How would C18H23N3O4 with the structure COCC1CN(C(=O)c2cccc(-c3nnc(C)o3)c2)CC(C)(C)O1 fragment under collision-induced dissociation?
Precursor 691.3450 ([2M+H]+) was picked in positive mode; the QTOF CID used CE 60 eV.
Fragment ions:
strong (>30%): 187.051 [C10H7N2O2+]
medium (5-30%): 346.177 [C18H24N3O4+] 314.151 [C17H20N3O3+] 328.166 [C18H22N3O3+] 84.081 [C5H10N+] 71.049 [C4H7O+] 110.097 [C7H12N+] 142.123 [C8H16NO+]
weak (<5%): 159.056 [C9H7N2O+]
